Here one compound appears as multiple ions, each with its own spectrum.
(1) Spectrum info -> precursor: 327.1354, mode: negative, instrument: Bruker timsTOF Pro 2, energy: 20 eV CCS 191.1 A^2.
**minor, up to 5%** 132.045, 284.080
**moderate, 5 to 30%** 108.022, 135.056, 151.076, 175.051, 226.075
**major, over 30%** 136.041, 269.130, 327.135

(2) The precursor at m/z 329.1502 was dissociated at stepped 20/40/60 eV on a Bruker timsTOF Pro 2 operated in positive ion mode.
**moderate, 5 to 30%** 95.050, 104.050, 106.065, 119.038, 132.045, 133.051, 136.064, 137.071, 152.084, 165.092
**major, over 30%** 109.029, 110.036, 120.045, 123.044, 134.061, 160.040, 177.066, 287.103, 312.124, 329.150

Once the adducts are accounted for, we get 328.1427 from 327.1354 as [M-H]-; 328.1429 from 329.1502 as [M+H]+.
1. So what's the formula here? C18H20N2O4
2. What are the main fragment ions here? from the [M-H]- precursor, 269.130 C16H17N2O2-; 175.051 C9H7N2O2-; 151.076 C9H11O2-; 136.041 C7H6NO2-; 108.022 C6H4O2-
3. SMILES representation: CCCOc1ccc(OCC(=O)Nc2ccc(C(N)=O)cc2)cc1
4. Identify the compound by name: 4-[2-(4-propoxyphenoxy)acetamido]benzamide
